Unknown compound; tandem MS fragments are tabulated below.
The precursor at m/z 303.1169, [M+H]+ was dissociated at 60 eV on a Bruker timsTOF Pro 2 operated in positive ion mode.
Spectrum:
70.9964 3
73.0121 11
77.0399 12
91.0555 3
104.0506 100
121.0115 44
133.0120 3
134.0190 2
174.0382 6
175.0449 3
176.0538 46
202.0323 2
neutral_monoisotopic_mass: 302.1089. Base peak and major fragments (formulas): 176.0538 C10H10NS+, 175.0449 C10H9NS+, 174.0382 C10H8NS+, 77.0399 C6H5+. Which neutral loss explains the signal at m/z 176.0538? C6H9NO2. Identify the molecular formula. C16H18N2O2S. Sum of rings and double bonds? 9. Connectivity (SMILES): Cc1nc(-c2ccccc2)sc1C(=O)NCC1CCOC1.
